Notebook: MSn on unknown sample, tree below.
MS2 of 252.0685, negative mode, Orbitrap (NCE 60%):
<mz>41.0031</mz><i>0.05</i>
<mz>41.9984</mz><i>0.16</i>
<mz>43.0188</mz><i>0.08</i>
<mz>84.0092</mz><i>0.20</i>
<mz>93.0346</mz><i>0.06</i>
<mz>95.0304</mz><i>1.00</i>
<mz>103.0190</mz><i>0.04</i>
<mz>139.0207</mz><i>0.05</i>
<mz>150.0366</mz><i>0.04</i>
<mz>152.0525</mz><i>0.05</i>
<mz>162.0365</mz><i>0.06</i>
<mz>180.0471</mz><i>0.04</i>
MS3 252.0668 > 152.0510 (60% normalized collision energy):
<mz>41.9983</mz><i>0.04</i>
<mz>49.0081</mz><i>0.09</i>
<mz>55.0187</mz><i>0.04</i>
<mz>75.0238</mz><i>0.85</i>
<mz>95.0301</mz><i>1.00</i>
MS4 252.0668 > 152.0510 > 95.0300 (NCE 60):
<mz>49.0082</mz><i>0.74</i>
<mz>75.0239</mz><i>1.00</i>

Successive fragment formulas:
C12H11FNO4- -(CH5FO4)-> C11H6N-
Adduct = [M-H]-
Formula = C12H12FNO4
Smiles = O=C(O)C1CC(O)CN1C(=O)c1ccc(F)cc1
